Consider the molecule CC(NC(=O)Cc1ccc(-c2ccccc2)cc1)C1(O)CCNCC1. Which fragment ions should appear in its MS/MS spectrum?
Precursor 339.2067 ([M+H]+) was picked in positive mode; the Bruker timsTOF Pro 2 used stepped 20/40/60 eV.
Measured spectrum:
over 30%: 321.197 292.170 167.086 110.097 98.097
5 to 30%: 339.207 165.070 152.062 127.124 95.073 82.066
up to 5%: 212.108 108.081 94.066 93.070 91.055 81.071 80.051 79.055 77.039
